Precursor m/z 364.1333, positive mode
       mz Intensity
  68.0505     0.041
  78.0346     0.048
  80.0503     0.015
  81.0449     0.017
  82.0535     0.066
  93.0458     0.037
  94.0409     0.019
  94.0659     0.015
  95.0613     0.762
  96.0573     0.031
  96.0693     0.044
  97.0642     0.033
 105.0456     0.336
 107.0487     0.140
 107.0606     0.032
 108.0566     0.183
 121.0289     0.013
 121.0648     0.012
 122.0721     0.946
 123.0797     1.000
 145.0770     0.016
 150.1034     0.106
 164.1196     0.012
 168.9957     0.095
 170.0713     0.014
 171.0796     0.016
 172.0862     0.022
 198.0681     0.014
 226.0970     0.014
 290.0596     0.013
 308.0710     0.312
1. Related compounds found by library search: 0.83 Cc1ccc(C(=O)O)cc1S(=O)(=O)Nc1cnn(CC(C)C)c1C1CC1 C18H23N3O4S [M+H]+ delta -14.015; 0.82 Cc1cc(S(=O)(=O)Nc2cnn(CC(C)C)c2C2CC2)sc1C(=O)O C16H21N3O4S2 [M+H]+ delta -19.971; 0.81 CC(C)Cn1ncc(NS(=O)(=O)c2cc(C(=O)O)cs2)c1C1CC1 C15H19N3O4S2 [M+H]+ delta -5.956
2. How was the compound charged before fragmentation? [M+H]+
3. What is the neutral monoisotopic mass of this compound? 363.1253
4. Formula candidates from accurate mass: C17H21N3O4S (+2.1 ppm), C14H28ClF2NOS2 (-2.4 ppm), C14H23Cl2N5O2 (+8.7 ppm), C14H23ClFN5OS (-9.8 ppm); 94 CHNOPSFCl formulas within 10 ppm
5. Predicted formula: C17H21N3O4S
6. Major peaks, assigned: 308.0710 C13H14N3O4S+; 150.1034 C8H12N3+; 122.0721 C6H8N3+; 107.0487 C7H7O+; 105.0456 C6H5N2+
7. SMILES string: CCC(C)n1ncc(NS(=O)(=O)c2ccc(C(=O)O)cc2)c1C1CC1
8. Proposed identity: 4-{[1-(butan-2-yl)-5-cyclopropyl-1H-pyrazol-4-yl]sulfamoyl}benzoic acid
9. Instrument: Bruker timsTOF Pro 2
10. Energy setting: 40 eV
11. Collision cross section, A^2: 187.0
